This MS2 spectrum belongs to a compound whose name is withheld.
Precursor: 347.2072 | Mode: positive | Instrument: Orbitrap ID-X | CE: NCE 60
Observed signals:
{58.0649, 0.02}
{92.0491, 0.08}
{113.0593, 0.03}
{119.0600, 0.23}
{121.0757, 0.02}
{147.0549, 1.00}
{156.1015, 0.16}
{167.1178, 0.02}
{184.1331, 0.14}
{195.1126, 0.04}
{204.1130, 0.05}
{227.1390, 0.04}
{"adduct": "[M+H]+", "formula": "C18H26N4O3", "groups": "ester, amide, methoxy, tertiary amine, piperidine", "smiles": "COC(=O)C1CCN(CCCNC(=O)c2cc3c(ccn3C)[nH]2)CC1"}
